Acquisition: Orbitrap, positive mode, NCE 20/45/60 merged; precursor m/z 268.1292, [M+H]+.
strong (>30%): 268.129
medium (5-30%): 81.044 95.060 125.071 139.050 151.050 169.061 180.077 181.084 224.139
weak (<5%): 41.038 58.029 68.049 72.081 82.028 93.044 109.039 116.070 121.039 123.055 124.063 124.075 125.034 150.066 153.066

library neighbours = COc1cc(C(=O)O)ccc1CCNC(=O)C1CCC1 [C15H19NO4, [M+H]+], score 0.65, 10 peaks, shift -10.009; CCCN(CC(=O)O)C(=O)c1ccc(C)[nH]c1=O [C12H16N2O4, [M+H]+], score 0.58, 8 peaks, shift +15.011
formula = C12H17N3O4
fragments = 180.077 C8H10N3O2+; 139.050 C6H7N2O2+; 125.071 C6H9N2O+; 95.060 C5H7N2+; 81.044 C4H5N2+
groups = carboxylic acid, amide, imidazole
smiles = CCCN(CC(=O)O)C(=O)c1cnc2n1CCOC2
